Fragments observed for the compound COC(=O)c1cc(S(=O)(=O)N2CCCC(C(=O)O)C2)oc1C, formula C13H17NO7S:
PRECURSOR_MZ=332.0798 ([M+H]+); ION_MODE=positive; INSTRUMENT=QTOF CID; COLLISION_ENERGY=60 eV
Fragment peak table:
[{123.008, 100} [C6H3O3+], {113.024, 76}, {83.049, 61} [C5H7O+], {105.034, 28}, {160.077, 24}, {85.028, 20} [C4H5O2+], {121.029, 19} [C7H5O2+], {109.029, 15} [C6H5O2+], {132.081, 13}, {111.044, 13} [C6H7O2+], {91.055, 11}, {130.065, 11}, {155.034, 11}, {147.044, 10}, {95.013, 10} [C5H3O2+], {117.058, 9}, {103.054, 9}, {84.081, 9} [C5H10N+], {162.091, 8}, {77.039, 7} [C6H5+]]
Collision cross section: 172.0
